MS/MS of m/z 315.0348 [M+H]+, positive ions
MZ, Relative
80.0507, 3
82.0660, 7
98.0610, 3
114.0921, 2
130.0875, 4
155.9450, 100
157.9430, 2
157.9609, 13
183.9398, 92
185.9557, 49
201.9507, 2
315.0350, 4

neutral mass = 314.0266
formula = C12H15BrN2O3
precursor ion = C12H16BrN2O3+
groups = amide, alcohol, methoxy, pyridine, pyrrolidine, aryl bromide
smiles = COC1CC(CO)N(C(=O)c2cncc(Br)c2)C1
instrument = Bruker timsTOF Pro 2
collision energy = 40 eV
ccs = 163.7
